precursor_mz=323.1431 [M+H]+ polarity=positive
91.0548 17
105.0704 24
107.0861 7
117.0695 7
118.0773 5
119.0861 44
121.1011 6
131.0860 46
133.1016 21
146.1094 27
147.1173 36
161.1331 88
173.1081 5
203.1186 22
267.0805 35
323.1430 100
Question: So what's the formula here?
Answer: C16H22N2O3S
Question: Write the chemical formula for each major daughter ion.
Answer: 267.0805 C12H15N2O3S+; 161.1331 C12H17+; 147.1173 C11H15+; 146.1094 C11H14+; 107.0861 C8H11+; 105.0704 C8H9+
Question: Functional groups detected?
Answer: sulfonamide; benzene ring
Question: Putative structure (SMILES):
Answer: Cc1conc1NS(=O)(=O)c1c(C)cc(C(C)(C)C)cc1C
Question: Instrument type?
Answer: Bruker timsTOF Pro 2
Question: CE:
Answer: 20/40/60 eV combined
Question: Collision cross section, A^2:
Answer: 180.6
